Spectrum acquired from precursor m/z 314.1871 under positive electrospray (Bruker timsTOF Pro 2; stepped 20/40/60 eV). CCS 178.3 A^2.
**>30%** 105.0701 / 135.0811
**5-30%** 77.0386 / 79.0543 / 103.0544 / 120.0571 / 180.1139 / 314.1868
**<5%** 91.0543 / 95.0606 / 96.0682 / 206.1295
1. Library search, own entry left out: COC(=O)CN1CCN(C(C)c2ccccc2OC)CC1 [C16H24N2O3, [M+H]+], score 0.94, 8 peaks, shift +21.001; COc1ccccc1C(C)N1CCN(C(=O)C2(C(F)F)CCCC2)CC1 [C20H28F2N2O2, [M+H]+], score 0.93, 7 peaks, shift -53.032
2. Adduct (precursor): [M+H]+
3. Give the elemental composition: C18H23N3O2
4. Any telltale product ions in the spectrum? 77.0386 = phenyl
5. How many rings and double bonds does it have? 9
6. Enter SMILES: COc1ccccc1C(C)Nc1ccc(N2CCOCC2)cn1
7. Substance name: N-[1-(2-methoxyphenyl)ethyl]-5-(morpholin-4-yl)pyridin-2-amine
